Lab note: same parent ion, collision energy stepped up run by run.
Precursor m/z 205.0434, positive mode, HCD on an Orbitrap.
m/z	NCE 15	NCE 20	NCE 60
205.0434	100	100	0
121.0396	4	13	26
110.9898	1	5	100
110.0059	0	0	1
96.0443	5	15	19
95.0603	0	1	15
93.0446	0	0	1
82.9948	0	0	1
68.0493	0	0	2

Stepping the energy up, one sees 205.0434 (C10H9N2OS+) lose its lead to 110.9898 (C5H3OS+).
1. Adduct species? [M+H]+
2. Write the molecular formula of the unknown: C10H8N2OS
3. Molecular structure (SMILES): O=C(Nc1cccnc1)c1cccs1
